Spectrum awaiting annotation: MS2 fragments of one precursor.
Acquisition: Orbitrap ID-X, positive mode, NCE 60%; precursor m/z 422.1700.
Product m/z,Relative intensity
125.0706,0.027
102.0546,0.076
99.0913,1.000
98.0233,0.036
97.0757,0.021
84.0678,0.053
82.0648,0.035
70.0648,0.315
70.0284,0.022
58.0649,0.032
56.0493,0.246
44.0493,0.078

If [M+H]+ is correct, the neutral compound is 422.1700 - 1.0073 = 421.1627 Da.
Accurate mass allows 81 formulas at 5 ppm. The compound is C18H24ClN7O3 (-0.5 ppm, 10 rings plus double bonds).
Going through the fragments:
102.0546 C4H8NO2+, loss of C14H17ClN6O
99.0913 C5H11N2+, loss of C13H14ClN5O3
98.0233 C4H4NO2+, loss of C14H21ClN6O
84.0678 C4H8N2+, loss of C14H17ClN5O3
82.0648 C5H8N+, loss of C13H17ClN6O3
70.0648 C4H8N+, loss of C14H17ClN6O3
58.0649 C3H8N+, loss of C15H17ClN6O3
56.0493 C3H6N+, loss of C15H19ClN6O3
44.0493 C2H6N+, loss of C16H19ClN6O3
Parts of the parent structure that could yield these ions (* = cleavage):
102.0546 *COC(=O)CCN*
99.0913 *CN1CCN(*)CC1
98.0233 *C(=O)CCNC(*)=O
84.0678 *N1CCN(*)CC1
Candidate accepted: CCOC(=O)CCNC(=O)N1CCN(Cc2nnnn2-c2ccc(Cl)cc2)CC1, C18H24ClN7O3.
